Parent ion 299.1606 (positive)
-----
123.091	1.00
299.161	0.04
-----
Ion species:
[M+H]+
Neutral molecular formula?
C15H18N6O
Loss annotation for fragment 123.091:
C8H8N4O
Tentative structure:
Cc1nn(C)c(C)c1CC(C)c1nc(-c2cnccn2)no1
Instrument:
Orbitrap ID-X
Which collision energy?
30% (normalized)
